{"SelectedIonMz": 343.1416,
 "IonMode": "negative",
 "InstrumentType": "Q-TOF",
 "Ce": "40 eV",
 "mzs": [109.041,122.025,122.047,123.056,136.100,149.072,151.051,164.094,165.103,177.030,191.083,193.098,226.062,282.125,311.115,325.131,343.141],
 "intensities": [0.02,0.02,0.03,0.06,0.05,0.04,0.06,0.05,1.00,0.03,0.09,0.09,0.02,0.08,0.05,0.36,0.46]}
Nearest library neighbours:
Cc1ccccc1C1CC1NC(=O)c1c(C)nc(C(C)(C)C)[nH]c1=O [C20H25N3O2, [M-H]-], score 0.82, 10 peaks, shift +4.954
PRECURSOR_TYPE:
[M-H]-
Monoisotopic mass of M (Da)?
344.1485
Which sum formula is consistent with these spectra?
C17H20N4O4
What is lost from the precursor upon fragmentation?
H2O (water) to 325.131
Annotation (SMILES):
Cc1nc(C(C)(C)C)[nH]c(=O)c1C(=O)NCc1cccc([N+](=O)[O-])c1
